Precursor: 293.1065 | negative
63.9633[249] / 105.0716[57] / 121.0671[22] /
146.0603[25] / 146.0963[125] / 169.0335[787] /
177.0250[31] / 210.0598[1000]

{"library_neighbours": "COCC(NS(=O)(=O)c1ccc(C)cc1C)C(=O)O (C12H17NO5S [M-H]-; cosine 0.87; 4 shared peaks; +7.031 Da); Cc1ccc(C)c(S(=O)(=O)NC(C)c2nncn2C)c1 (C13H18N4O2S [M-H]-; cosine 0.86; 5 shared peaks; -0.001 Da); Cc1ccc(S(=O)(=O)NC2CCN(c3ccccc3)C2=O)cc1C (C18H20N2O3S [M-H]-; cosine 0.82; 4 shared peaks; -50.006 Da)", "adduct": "[M-H]-", "neutral_mass": "294.1150", "candidate_formulas": "C10H20Cl2N6 (+3.8 ppm), C13H18N4O2S (-4.3 ppm), C10H19FN4O3S (-8.2 ppm); 33 CHNOPSFCl formulas within 10 ppm", "formula": "C13H18N4O2S", "fragments": "210.0598 C10H12NO2S-; 169.0335 C8H9O2S-; 105.0716 C8H9-; 63.9633 O2S-", "rdbe": "7", "smiles": "CCc1ccc(S(=O)(=O)NC(C)c2nncn2C)cc1", "instrument": "Bruker timsTOF Pro 2", "collision_energy": "40 eV", "ccs": "169.3"}
